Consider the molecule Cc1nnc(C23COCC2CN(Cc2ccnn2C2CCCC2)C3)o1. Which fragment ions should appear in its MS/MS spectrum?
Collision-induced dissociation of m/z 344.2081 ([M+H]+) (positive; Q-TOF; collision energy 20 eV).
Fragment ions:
strong (>30%): 149.108 [C9H13N2+] 344.208 [C18H26N5O2+]
medium (5-30%): 83.061 [C4H7N2+] 276.146 [C13H18N5O2+]
